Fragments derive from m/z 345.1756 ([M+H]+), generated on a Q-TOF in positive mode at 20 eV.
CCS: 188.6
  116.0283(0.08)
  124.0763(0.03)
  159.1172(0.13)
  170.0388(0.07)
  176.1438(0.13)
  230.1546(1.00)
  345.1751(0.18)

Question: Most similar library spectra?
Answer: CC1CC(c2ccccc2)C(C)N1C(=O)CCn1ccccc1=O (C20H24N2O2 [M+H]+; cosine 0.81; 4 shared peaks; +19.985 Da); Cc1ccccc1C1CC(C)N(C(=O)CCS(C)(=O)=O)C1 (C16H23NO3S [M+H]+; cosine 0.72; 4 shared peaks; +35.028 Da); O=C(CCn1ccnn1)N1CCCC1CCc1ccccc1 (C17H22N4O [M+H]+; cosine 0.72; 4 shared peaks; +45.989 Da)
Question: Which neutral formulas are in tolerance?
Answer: C13H28O10 (+0.2 ppm), C16H29N2O2PS (-1.2 ppm), C13H27F2N2O4P (+2.0 ppm), C18H24N4OS (+3.6 ppm), C17H26ClFN2O2 (+4.8 ppm); 49 CHNOPSFCl formulas within 10 ppm
Question: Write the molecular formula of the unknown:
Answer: C18H24N4OS
Question: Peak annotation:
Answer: 230.1546 C15H20NO+, 176.1438 C12H18N+, 170.0388 C6H8N3OS+, 159.1172 C12H15+, 116.0283 C3H6N3S+
Question: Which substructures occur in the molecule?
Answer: amide, thioether, benzene ring, pyrrolidine
Question: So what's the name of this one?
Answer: 1-[2-(3,5-dimethylphenyl)pyrrolidin-1-yl]-3-[(5-methyl-4H-1,2,4-triazol-3-yl)sulfanyl]propan-1-one
Question: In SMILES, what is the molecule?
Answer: Cc1cc(C)cc(C2CCCN2C(=O)CCSc2nnc(C)[nH]2)c1
